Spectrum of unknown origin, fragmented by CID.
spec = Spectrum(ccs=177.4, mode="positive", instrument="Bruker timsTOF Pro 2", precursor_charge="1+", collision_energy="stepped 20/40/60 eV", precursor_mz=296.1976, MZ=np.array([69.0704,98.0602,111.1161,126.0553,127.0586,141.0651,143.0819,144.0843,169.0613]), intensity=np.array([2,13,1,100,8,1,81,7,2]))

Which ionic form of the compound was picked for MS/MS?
[M+H]+
Report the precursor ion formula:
C15H26N3O3+
To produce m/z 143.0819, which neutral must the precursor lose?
C9H15NO
Candidate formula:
C15H25N3O3
Structure, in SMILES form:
CC1CCCC(NC(=O)NCCN2C(=O)CCC2=O)CC1
